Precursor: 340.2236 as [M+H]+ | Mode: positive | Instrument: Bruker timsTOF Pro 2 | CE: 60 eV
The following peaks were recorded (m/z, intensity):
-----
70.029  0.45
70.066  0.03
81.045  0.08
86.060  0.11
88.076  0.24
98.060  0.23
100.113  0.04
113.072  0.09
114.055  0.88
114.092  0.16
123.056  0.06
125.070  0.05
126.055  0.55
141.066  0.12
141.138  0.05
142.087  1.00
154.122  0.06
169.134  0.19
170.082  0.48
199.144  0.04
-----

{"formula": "C17H29N3O4", "smiles": "CC(C)CN1CCN(C(=O)CCC(=O)N2CCOCC2)C(C)C1=O"}
